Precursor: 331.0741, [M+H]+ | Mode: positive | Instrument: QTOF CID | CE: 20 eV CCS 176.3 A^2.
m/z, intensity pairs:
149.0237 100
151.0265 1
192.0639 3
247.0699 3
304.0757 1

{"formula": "C16H14N2O4S", "groups": "carboxylic acid, amide, lactam, benzene ring, piperazine, thiophene", "smiles": "O=C(O)c1ccc(C(=O)N2CCNC(=O)C2c2cccs2)cc1"}
